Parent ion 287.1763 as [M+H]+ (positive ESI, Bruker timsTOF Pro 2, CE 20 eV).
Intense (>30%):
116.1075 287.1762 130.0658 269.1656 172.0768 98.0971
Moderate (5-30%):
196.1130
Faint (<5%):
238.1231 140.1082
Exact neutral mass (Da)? 286.1681. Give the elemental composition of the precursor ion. C17H23N2O2+. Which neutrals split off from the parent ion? H2O (water) to 269.1656. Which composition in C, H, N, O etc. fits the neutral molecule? C17H22N2O2. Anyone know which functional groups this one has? amide; alcohol; benzene ring; indole. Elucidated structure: CN(CC1CC(O)C1)C(=O)CCc1ccc2[nH]ccc2c1.
